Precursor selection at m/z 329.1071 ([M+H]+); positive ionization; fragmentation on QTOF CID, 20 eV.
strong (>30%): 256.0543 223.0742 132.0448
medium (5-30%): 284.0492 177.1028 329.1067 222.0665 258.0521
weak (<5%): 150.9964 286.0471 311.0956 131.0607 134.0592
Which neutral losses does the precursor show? C2H7N (dimethylamine or ethylamine) to 284.0492. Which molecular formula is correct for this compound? C16H16N4O2S. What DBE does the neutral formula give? 11. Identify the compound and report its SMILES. CN(C)C(=O)c1ccccc1NCc1nc(-c2cccs2)no1.
